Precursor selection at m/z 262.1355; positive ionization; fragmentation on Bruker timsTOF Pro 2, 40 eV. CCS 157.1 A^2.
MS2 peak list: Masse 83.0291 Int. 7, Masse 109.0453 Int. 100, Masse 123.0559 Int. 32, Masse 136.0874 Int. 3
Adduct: [M+H]+
Formula: C14H16FN3O
Smiles: c1(F)ccccc1CN(C)C(=O)c1cnn(C)c1C
Name: N-[(2-fluorophenyl)methyl]-N,1,5-trimethyl-1H-pyrazole-4-carboxamide
